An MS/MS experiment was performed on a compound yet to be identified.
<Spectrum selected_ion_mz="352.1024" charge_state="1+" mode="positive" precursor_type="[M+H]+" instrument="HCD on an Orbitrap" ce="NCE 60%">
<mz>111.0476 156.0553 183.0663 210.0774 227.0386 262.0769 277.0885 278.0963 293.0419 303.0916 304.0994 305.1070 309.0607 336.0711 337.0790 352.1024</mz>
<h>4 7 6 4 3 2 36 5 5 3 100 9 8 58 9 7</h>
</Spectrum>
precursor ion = C18H15FN5S+
formula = C18H14FN5S
groups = aniline nitrogen; thioether; benzene ring; pyrazole; pyrimidine; aryl fluoride
smiles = CSc1nn(-c2ccccc2)c2ncnc(Nc3ccc(F)cc3)c12
